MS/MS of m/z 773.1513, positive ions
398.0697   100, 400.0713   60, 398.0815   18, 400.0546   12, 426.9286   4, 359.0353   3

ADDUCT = [2M+Na]+
NEUTRAL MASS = 375.0808
FORMULA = C18H18ClN3O2S
INSTRUMENT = Bruker timsTOF Pro 2
COLLISION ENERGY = 60 eV
CCS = 260.8
